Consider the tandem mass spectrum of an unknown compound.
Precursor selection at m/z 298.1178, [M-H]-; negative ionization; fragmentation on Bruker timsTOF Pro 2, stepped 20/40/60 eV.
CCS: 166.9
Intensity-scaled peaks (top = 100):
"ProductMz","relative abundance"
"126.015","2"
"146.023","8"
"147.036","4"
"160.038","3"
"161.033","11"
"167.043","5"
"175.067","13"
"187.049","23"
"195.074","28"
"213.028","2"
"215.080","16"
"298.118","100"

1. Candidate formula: C14H16F3N3O
2. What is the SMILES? O=C(NC1CC1)C1CCCN1c1ccc(C(F)(F)F)cn1
3. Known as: N-cyclopropyl-1-[5-(trifluoromethyl)pyridin-2-yl]pyrrolidine-2-carboxamide
